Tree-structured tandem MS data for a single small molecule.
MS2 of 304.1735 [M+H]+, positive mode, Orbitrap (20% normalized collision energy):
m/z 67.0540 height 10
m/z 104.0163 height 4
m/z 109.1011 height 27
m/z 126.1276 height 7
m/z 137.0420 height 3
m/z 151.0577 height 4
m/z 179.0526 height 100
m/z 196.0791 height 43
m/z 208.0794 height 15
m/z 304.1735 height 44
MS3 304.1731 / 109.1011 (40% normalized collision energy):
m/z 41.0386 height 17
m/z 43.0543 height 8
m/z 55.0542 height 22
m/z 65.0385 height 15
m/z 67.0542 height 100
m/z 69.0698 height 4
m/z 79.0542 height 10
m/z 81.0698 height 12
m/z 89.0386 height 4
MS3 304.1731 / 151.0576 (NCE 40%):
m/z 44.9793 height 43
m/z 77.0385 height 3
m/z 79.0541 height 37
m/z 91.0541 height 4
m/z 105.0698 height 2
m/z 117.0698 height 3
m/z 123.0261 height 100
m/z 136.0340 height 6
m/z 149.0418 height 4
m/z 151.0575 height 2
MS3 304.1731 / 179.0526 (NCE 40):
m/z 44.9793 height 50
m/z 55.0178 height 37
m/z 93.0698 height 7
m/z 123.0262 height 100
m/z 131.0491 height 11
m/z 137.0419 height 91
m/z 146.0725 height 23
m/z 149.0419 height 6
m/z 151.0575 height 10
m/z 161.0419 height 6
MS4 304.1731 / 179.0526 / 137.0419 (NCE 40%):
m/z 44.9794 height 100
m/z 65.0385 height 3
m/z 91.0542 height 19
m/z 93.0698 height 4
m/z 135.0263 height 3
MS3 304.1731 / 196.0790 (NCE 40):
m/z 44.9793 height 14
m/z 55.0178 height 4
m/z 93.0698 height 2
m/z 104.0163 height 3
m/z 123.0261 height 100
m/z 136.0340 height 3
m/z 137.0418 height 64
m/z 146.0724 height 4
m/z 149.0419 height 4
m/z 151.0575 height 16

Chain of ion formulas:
C18H26NOS+, minus C10H13NOS gives C8H13+
C18H26NOS+, minus C9H15NO gives C9H11S+
C18H26NOS+, minus C8H15N gives C10H11OS+, minus C2H2O gives C8H9S+
C18H26NOS+, minus C8H12 gives C10H14NOS+
formula	C18H25NOS
smiles	Cc1ccc(SCCC(=O)NCCC2=CCCCC2)cc1
